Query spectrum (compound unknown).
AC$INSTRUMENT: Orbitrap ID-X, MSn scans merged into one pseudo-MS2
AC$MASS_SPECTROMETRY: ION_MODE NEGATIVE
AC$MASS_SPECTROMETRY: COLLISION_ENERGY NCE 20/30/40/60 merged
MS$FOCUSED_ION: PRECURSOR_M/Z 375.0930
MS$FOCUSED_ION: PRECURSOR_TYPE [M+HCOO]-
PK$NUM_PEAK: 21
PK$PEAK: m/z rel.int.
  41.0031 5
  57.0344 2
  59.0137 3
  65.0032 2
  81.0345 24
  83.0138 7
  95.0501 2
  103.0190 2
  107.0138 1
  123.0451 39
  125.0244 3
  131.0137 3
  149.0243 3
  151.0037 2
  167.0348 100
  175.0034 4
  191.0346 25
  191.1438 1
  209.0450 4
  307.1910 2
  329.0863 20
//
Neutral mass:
330.0951
Molecular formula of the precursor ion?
C15H19O11-
Formula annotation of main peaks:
329.0863 C14H17O9-, 209.0450 C10H9O5-, 191.0346 C10H7O4-, 167.0348 C8H7O4-, 123.0451 C7H7O2-, 83.0138 C4H3O2-, 81.0345 C5H5O-, 41.0031 C2HO-
Assign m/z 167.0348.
C8H7O4-
Name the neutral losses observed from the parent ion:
CH2O2 (formic acid from the adduct) to 329.0863
Molecular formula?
C14H18O9
Anyone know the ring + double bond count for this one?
6
Class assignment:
Carbohydrates and carbohydrate conjugates
Biosynthetic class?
Polyketides; Phloroglucinols; Acyl phloroglucinols
Which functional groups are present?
ketone, phenol, alcohol, glycoside, benzene ring
Inferred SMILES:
c1(O)cc(OC2OC(CO)C(O)C(O)C2O)cc(O)c1C(C)=O
Annotated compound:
Phloracetophenone 4'-O-glucoside
Literature-reported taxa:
Rhododendron ferrugineum, Bursera simaruba
